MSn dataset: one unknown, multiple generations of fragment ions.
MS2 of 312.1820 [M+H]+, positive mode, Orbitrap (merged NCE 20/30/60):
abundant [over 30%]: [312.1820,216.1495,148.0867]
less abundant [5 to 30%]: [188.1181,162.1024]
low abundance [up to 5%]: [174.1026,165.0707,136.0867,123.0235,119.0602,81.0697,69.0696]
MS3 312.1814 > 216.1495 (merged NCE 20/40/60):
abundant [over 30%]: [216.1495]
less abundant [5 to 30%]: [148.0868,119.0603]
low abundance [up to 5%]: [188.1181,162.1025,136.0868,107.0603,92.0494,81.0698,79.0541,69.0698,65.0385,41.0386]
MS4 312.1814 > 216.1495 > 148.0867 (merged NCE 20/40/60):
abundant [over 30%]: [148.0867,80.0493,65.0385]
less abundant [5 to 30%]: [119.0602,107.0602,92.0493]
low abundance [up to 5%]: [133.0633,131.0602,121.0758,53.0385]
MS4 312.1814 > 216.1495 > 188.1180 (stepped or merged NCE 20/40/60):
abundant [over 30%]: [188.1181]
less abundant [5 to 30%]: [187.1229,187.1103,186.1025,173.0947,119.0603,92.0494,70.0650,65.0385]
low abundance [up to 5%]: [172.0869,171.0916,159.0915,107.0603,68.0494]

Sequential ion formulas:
C17H22N5O+ -(C4H4N2O)-> C13H18N3+ -(C5H8)-> C8H10N3+
C17H22N5O+ -(C4H4N2O)-> C13H18N3+ -(C2H4)-> C11H14N3+
- Identify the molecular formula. C17H21N5O
- 2D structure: O=c1ccncn1CC1CCN(c2ncnc3c2CCC3)CC1
- Any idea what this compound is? 3-[(1-{5H,6H,7H-cyclopenta[d]pyrimidin-4-yl}piperidin-4-yl)methyl]-3,4-dihydropyrimidin-4-one
